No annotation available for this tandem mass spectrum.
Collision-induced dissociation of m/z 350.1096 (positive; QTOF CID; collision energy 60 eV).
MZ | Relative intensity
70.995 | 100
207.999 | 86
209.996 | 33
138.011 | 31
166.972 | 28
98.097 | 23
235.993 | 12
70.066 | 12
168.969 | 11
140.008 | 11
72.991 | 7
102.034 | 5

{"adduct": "[M+H]+", "formula": "C17H20ClN3OS", "groups": "amide; tertiary amine; benzene ring; piperidine; thiazole; aryl chloride", "smiles": "Cc1nc(-c2ccccc2Cl)sc1C(=O)NC1CCN(C)CC1", "name": "2-(2-chlorophenyl)-4-methyl-N-(1-methylpiperidin-4-yl)-1,3-thiazole-5-carboxamide"}
